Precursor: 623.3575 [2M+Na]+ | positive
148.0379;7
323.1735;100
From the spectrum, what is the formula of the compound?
C18H24N2O2
Formula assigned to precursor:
C36H48N4NaO4+
Assign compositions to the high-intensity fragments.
323.1735 C18H24N2NaO2+, 148.0379 C6H7NNaO2+
Assigned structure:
Cc1ccc2c(c1)CN(C(=O)CN1CCCC1=O)C(C)(C)C2
Which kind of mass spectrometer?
Bruker timsTOF Pro 2
Which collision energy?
60 eV
Collision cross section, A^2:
253.8
